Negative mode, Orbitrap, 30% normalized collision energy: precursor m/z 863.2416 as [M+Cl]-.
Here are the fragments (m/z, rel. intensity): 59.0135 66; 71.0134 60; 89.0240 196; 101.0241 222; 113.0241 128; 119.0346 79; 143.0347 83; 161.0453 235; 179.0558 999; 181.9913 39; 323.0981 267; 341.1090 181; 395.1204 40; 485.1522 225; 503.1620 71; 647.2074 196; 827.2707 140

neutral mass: 828.2747
formula: C30H52O26
precursor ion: C30H52ClO26-
fragments: 341.1090 C12H21O11-; 323.0981 C12H19O10-; 179.0558 C6H11O6-; 161.0453 C6H9O5-; 143.0347 C6H7O4-; 113.0241 C5H5O3-; 101.0241 C4H5O3-; 89.0240 C3H5O3-
class: Organooxygen compounds / Carbohydrates and carbohydrate conjugates
np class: Carbohydrates; Saccharides; Polysaccharides
smiles: OCC1OC(OC2(COC3(COC4(COC5(CO)OC(CO)C(O)C5O)OC(CO)C(O)C4O)OC(CO)C(O)C3O)OC(CO)C(O)C2O)C(O)C(O)C1O
name: 1F-Fructofuranosylnystose
reported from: Saussurea costus, Allium cepa
